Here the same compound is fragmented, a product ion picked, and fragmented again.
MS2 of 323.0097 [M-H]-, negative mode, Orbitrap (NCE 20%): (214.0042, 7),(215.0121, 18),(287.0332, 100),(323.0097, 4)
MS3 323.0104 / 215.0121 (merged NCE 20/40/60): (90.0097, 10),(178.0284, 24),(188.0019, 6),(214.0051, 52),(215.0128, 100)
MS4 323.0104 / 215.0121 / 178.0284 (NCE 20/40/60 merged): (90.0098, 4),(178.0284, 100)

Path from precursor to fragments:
C13H9Cl2N4O2-, minus C3H5ClO2 gives C10H4ClN4-, minus ClH2 gives C10H2N4-
- What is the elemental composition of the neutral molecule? C13H10Cl2N4O2
- SMILES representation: c1(N)c(C#N)c(C(=O)OCC)nn1-c1ccc(Cl)cc1Cl
